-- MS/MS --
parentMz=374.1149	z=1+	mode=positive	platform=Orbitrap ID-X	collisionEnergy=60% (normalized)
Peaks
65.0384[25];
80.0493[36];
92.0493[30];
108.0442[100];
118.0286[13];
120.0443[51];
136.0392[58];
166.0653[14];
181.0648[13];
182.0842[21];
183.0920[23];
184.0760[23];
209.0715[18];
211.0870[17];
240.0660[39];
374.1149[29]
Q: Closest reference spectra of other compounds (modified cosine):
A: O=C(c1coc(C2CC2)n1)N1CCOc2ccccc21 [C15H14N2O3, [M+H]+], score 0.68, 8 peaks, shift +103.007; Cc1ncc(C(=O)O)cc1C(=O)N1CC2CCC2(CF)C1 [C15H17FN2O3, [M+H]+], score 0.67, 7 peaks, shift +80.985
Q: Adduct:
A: [M+H]+
Q: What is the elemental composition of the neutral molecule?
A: C21H15N3O4
Q: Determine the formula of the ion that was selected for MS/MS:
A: C21H16N3O4+
Q: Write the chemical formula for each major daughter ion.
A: 65.0384 C5H5+
Q: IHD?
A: 16
Q: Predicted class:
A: Azoles / Triazoles
Q: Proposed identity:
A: Deferasirox
Q: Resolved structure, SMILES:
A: O=C(O)c1ccc(-n2nc(-c3ccccc3O)nc2-c2ccccc2O)cc1
